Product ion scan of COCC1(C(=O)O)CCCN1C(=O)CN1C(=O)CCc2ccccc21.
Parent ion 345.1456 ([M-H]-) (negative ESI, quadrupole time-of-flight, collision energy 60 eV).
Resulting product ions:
{158.061,100  168.047,56  146.061,56  144.045,54  157.054,52  186.056,50  131.051,48  128.051,48  80.050,39  184.041,37  130.067,36  143.050,34}
